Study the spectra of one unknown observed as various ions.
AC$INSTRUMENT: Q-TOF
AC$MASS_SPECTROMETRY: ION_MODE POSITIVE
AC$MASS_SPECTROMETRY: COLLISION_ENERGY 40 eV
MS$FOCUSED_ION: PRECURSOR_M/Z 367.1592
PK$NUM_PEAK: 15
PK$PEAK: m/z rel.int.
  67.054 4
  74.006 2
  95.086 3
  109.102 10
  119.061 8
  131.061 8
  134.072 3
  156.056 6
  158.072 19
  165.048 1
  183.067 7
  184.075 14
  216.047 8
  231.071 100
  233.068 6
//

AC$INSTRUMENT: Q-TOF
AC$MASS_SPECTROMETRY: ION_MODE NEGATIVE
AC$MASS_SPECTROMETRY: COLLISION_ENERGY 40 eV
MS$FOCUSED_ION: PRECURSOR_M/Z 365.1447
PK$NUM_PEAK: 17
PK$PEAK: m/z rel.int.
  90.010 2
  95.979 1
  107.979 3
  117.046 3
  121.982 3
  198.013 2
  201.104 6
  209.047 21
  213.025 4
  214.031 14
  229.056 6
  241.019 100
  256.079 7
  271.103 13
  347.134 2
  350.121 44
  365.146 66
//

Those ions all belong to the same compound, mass 366.1519 from 367.1592 as [M+H]+, 366.1520 from 365.1447 as [M-H]-.
Candidate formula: C20H22N4OS. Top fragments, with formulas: from the [M-H]- precursor, 350.121 C19H18N4OS-; 271.103 C14H15N4S-; 241.019 C11H5N4OS-; 229.056 C11H9N4S-; 209.047 C11H5N4O-. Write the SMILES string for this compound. CSc1nn(-c2ccccc2)c(NC(=O)CC2CC3CCC2C3)c1C#N.
